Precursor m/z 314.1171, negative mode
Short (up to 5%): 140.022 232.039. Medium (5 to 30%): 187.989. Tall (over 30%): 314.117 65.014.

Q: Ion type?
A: [M-H]-
Q: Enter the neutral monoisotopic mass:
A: 315.1253
Q: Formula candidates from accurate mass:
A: C16H17F4NO (-0.8 ppm), C13H21N3O4S (-2.9 ppm), C11H15F2N7O2 (-3.7 ppm); 24 CHNOPSFCl formulas within 5 ppm
Q: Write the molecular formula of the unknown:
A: C13H21N3O4S
Q: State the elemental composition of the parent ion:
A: C13H20N3O4S-
Q: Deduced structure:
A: CCN(C1CCCCC1)S(=O)(=O)c1cc(C(=O)OC)n[nH]1
Q: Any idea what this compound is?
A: methyl 5-[cyclohexyl(ethyl)sulfamoyl]-1H-pyrazole-3-carboxylate
Q: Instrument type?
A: Orbitrap ID-X
Q: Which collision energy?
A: stepped or merged NCE 20/45/60
